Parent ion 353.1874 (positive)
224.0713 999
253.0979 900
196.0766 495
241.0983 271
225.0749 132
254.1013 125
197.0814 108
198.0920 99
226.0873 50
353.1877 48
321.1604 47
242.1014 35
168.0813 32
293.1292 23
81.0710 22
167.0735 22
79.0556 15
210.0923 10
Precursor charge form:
[M+H]+
Q: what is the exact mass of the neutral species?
352.1787
State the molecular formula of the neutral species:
C21H24N2O3
To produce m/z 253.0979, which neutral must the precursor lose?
C6H12O
Give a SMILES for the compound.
COC1(CCNC(=O)c2cncc(-c3ccc4c(c3)CCO4)c2)CCC1
Instrument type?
Bruker timsTOF Pro 2
CE:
40 eV
